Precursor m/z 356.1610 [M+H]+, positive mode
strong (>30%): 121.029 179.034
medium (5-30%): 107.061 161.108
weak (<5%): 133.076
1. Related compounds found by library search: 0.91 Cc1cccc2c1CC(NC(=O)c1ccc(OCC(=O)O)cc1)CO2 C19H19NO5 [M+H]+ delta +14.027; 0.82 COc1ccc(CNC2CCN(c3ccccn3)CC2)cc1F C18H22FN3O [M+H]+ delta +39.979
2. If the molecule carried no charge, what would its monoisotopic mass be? 355.1532
3. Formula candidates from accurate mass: C19H21N3O4 (+1.5 ppm), C18H26ClNO4 (-3.7 ppm), C17H20F3N3O2 (+8.3 ppm), C24H21NO2 (-9.9 ppm); 59 CHNOPSFCl formulas within 10 ppm
4. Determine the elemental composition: C19H21N3O4
5. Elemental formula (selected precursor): C19H22N3O4+
6. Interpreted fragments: 179.034 C9H7O4+, 161.108 C10H13N2+, 133.076 C8H9N2+, 121.029 C7H5O2+, 107.061 C6H7N2+
7. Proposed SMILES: O=C(O)COc1ccc(C(=O)NC2CCN(c3ccccn3)CC2)cc1
8. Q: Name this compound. 2-(4-{[1-(pyridin-2-yl)piperidin-4-yl]carbamoyl}phenoxy)acetic acid
9. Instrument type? Bruker timsTOF Pro 2
10. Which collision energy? 40 eV
11. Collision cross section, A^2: 191.2
